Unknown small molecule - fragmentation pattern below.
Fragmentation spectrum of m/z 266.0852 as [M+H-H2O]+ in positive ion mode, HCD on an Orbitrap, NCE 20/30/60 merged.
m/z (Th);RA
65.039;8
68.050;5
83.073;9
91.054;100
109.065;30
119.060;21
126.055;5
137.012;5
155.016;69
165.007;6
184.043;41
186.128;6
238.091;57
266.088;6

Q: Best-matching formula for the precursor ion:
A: C13H16NO3S+
Q: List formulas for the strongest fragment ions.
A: 238.091 C12H16NO2S+, 184.043 C8H10NO2S+, 155.016 C7H7O2S+, 91.054 C7H7+, 83.073 C5H9N+
Q: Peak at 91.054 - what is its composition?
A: C7H7+
Q: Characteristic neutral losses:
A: CO (carbon monoxide) to 238.091
Q: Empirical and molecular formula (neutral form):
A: C13H17NO4S
Q: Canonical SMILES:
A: c1cc(S(=O)(=O)N2CCCC(C(=O)O)C2)ccc1C
